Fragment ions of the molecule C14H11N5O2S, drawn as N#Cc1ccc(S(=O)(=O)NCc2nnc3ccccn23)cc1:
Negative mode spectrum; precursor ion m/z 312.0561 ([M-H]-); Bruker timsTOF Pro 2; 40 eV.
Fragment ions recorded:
<peaks>
[165.996, 4%] C7H4NO2S-
[118.041, 100%] C6H4N3-
[102.036, 17%] C7H4N-
[91.031, 20%]
</peaks>
